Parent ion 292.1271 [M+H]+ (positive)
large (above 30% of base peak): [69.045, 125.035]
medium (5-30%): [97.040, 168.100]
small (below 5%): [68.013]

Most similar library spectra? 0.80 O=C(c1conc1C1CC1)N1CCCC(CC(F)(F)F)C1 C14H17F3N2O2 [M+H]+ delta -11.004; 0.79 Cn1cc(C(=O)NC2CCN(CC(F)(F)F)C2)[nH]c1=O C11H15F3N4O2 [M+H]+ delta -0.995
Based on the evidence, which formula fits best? C12H16F3N3O2
Identify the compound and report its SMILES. Cn1cc(C(=O)N2CCCC(CC(F)(F)F)C2)[nH]c1=O
Structure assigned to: 1-methyl-4-[3-(2,2,2-trifluoroethyl)piperidine-1-carbonyl]-2,3-dihydro-1H-imidazol-2-one
Instrument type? Bruker timsTOF Pro 2
CE: 60 eV
Collision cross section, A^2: 157.0
